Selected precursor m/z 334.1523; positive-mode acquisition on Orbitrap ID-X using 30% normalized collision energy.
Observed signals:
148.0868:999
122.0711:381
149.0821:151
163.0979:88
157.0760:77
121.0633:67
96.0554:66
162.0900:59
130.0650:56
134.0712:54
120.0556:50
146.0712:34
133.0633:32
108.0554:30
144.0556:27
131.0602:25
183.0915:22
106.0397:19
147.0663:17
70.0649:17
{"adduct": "[M+H]+", "formula": "C16H15N9", "name": "2-(4-{[1,2,3,4]TETRAZOLO[5,1-A]PHTHALAZIN-6-YL}PIPERAZIN-1-YL)PYRIMIDINE", "smiles": "c1cnc(N2CCN(c3nn4nnnc4c4ccccc34)CC2)nc1"}
